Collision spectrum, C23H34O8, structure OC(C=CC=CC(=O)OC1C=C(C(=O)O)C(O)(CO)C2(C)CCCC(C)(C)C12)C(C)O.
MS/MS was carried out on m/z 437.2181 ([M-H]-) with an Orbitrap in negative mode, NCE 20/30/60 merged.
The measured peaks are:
- [171.066 100] C8H11O4-
- [265.143 97] C15H21O4-
- [83.050 35] C5H7O-
- [203.143 33] C14H19O-
- [437.216 20] C23H33O8-
- [221.154 20] C14H21O2-
- [147.081 13]
- [207.138 13] C13H19O2-
- [205.123 11] C13H17O2-
- [201.128 7] C14H17O-
- [188.120 7] C13H16O-
- [203.107 6] C13H15O2-
- [65.039 5] C5H5-
- [81.034 4] C5H5O-
- [247.133 3] C15H19O3-
- [127.040 2] C6H7O3-
